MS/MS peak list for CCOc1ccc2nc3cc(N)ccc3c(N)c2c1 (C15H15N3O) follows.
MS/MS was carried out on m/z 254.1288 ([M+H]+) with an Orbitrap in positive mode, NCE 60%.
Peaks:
171.0921 5
181.0764 5 C12H9N2+
196.0874 4 C12H10N3+
197.0950 100
198.1029 14 C12H12N3+
209.0714 5 C13H9N2O+
225.0903 9 C13H11N3O+
226.0981 74 C13H12N3O+
